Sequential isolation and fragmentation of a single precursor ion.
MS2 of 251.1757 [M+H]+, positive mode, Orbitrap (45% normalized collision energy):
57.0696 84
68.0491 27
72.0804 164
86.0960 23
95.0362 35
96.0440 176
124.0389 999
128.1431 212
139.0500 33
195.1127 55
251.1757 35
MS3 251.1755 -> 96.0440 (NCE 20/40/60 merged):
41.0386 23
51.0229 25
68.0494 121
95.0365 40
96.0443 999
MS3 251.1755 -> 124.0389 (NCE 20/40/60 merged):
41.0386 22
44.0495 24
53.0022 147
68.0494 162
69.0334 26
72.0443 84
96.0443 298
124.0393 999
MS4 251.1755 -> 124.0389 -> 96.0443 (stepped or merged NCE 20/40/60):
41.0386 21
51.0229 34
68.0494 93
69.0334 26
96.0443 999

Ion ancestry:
C14H23N2O2+ -(C9H17NO)-> C5H6NO+
C14H23N2O2+ -(C8H17N)-> C6H6NO2+ -(CO)-> C5H6NO+
Formula	C14H22N2O2
Smiles	CC(C)CN(CC(C)C)C(=O)c1cncc(O)c1
